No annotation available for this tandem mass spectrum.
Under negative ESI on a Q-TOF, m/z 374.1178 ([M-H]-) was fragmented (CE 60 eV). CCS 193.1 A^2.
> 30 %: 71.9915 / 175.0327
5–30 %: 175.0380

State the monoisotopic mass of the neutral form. 375.1253
Precursor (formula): C18H20N3O4S-
Main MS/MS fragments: 175.0327 C9H7N2S-
Can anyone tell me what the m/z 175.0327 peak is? C9H7N2S-
Which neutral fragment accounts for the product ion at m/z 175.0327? C9H13NO4
Give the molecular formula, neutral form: C18H21N3O4S
Sum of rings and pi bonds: 10
Which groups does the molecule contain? ester; methoxy; urea; benzene ring; thiazole
What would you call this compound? methyl 2-(4-{[(5-phenyl-1,3-thiazol-2-yl)carbamoyl]amino}oxan-4-yl)acetate
Top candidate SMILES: COC(=O)CC1(NC(=O)Nc2ncc(-c3ccccc3)s2)CCOCC1
